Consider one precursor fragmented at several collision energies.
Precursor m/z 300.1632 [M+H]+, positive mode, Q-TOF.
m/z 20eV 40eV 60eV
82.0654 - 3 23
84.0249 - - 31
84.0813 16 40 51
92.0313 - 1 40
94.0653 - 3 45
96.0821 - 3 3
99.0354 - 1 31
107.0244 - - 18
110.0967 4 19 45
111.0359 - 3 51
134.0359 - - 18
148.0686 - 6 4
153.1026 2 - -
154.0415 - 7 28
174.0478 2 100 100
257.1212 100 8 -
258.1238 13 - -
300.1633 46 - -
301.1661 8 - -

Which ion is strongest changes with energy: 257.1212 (C11H15F2N4O+) at the low end, 174.0478 (C6H6F2N3O+) at the high end.
FRAGMENTS: 257.1212 C11H15F2N4O+; 174.0478 C6H6F2N3O+; 154.0415 C6H5FN3O+; 134.0359 C6H4N3O+; 110.0967 C7H12N+; 107.0244 C5H3N2O+; 94.0653 C6H8N+; 84.0813 C5H10N+
FORMULA: C13H19F2N5O
SMILES: CN1CC=C(CNC(=O)Nc2cnn(CC(F)F)c2)CC1
